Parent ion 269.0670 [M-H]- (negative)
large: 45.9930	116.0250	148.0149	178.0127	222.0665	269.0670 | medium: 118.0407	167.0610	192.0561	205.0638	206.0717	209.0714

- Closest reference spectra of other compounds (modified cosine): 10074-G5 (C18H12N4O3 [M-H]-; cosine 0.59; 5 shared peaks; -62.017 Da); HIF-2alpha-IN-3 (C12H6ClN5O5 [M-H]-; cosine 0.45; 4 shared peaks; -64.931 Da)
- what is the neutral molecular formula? C13H10N4O3
- Ion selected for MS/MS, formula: C13H9N4O3-
- Degree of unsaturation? 11
- Molecular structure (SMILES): O=[N+]([O-])c1ccc(NCc2ccccc2)c2nonc12
- Instrument: Orbitrap ID-X
- Collision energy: NCE 20
